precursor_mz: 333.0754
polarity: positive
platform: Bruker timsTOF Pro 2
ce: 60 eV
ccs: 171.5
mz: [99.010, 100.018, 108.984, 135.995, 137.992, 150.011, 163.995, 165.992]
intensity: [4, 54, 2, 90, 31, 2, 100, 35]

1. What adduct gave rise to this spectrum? [M+H]+
2. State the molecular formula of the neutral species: C15H13ClN4O3
3. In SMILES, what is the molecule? Cc1nc(C2CN(C(=O)c3cc(C#N)ccc3Cl)CCO2)no1
4. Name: 4-chloro-3-[2-(5-methyl-1,2,4-oxadiazol-3-yl)morpholine-4-carbonyl]benzonitrile
